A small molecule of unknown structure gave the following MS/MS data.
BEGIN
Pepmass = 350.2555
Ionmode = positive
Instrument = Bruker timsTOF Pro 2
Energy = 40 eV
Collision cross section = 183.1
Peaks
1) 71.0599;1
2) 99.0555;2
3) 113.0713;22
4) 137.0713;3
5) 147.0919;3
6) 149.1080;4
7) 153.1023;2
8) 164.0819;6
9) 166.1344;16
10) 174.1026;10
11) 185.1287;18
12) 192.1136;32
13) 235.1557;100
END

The [M+H]+ assignment implies a neutral mass of 350.2555 - 1.0073 = 349.2482 Da.
10 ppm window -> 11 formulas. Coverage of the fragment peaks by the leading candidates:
C18H31N5O2 +1.3 ppm, 100%
C16H36N3O3P -3.5 ppm, 66%
C13H32ClN9 +3.7 ppm, 76%
C16H30F3N5 +8.3 ppm, 83%
C18H31N5O2 accounts for m/z 185.1287 as C9H17N2O2+, something the runner-up C16H30F3N5 cannot do.
Best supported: C18H31N5O2, mass error +1.3 ppm, RDBE 6.
Interpretation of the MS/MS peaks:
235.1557 C12H19N4O+, loss of C6H13NO
192.1136 C10H14N3O+, loss of C8H18N2O
185.1287 C9H17N2O2+, loss of C9H15N3
166.1344 C9H16N3+, loss of C9H16N2O2
113.0713 C5H9N2O+, loss of C13H23N3O
Fragment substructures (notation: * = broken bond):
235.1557 *CCNC(=O)N1CCC(c2cncn2C)CC1
192.1136 *C(=O)N1CCC(c2cncn2C)CC1
185.1287 *C(=O)NCCN1CCOCC1(C)C
166.1344 *N1CCC(c2cncn2C)CC1
Taken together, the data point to Cn1cncc1C1CCN(C(=O)NCCN2CCOCC2(C)C)CC1 (C18H31N5O2).
